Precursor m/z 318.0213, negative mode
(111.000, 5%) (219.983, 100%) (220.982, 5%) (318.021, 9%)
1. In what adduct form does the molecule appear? [M-H]-
2. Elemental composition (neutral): C12H14ClNO5S
3. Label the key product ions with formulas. 219.983 C7H7ClNO3S-; 111.000 C6H4Cl-
4. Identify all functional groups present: carboxylic acid, methoxy, sulfonamide, benzene ring, aryl chloride
5. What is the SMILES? COc1ccc(Cl)cc1S(=O)(=O)NC1CC(C(=O)O)C1
6. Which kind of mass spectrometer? Bruker timsTOF Pro 2
7. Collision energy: 20 eV
8. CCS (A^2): 173.5
